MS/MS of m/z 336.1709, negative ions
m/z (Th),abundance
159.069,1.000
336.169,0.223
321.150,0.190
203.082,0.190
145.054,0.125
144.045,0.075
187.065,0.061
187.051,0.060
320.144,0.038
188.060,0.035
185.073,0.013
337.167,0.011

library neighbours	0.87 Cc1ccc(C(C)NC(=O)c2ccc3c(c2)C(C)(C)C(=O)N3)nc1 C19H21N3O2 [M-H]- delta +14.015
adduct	[M-H]-
candidate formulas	C20H23N3O2 (-2.5 ppm), C11H25FN7O2P (-2.9 ppm), C12H25ClFN7O (-3.4 ppm); 28 CHNOPSFCl formulas within 10 ppm
formula	C20H23N3O2
fragments	321.150 C19H19N3O2-; 203.082 C11H11N2O2-; 188.060 C10H8N2O2-; 187.065 C11H9NO2-; 187.051 C10H7N2O2-; 159.069 C10H9NO-; 145.054 C9H7NO-; 144.045 C9H6NO-
rdbe	11
smiles	Cc1ccc(C(C)(C)NC(=O)c2ccc3c(c2)C(C)(C)C(=O)N3)cn1
instrument	Bruker timsTOF Pro 2
collision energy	40 eV
ccs	210.6
